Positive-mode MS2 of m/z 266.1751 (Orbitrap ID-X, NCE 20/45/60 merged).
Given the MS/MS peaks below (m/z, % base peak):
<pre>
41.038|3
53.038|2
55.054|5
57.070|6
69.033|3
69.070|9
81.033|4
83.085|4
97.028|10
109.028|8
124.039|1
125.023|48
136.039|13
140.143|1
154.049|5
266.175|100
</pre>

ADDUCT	[M+H]+
FORMULA	C15H23NO3
SMILES	CC(C)(C)CC1CCCN1Cc1ccoc1C(=O)O
